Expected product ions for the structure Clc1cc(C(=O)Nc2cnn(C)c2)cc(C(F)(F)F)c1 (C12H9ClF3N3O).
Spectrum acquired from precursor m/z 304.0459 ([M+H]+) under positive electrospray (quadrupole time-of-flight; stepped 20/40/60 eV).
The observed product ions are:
strong (>30%): 178.9877 [C7H3ClF3+] 206.9828 [C8H3ClF3O+] 304.0464 [C12H10ClF3N3O+]
medium (5-30%): 144.0186
weak (<5%): 143.0107 [C7H2F3+] 286.0363 [C12H8ClF3N3+]
Collision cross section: 172.9
